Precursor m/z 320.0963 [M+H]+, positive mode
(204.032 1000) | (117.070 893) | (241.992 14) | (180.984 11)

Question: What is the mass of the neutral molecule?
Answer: 319.0878
Question: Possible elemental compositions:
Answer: C13H16ClF2N3O2 (-2.8 ppm), C16H17NO4S (+3.7 ppm), C19H14ClN3 (+4.4 ppm); 28 CHNOPSFCl formulas within 5 ppm
Question: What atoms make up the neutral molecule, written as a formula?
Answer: C16H17NO4S
Question: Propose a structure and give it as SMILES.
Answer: CN(C(=O)c1ccc(S(C)(=O)=O)o1)C1CCc2ccccc21
Question: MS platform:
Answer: Orbitrap ID-X
Question: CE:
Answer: 15% (normalized)
